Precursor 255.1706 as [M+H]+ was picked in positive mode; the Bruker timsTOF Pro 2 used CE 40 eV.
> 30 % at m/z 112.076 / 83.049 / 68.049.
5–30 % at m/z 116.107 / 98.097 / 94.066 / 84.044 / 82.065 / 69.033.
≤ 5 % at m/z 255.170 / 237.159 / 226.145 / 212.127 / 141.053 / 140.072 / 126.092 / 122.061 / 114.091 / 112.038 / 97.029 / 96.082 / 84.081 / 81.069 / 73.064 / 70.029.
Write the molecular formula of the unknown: C13H22N2O3. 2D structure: CC1(C)CN(C(=O)C23CNCC2CCO3)CCO1. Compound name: rac-4-[(3aR,6aR)-hexahydro-2H-furo[2,3-c]pyrrole-6a-carbonyl]-2,2-dimethylmorpholine.
